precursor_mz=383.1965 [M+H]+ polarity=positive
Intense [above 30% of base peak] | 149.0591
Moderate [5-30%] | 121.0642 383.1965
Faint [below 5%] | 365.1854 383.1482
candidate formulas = C22H26N2O4 (-0.1 ppm), C20H28F2N2OS (+0.5 ppm), C22H32ClFS (-1.3 ppm), C23H27FN2S (+3.5 ppm), C21H31ClO4 (-4.9 ppm); 36 CHNOPSFCl formulas within 5 ppm
formula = C22H26N2O4
smiles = CCOc1ccc(N2CC(CNC(=O)c3ccccc3OCC)CC2=O)cc1
instrument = Orbitrap ID-X
collision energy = NCE 20
